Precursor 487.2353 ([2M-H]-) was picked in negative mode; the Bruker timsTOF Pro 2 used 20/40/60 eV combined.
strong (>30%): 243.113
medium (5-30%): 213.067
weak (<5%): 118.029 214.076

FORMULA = C14H16N2O2
PRECURSOR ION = C28H31N4O4-
GROUPS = phenol; benzene ring; pyrimidine
SMILES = CC(CC)c1cc(=O)[nH]c(-c2cccc(O)c2)n1
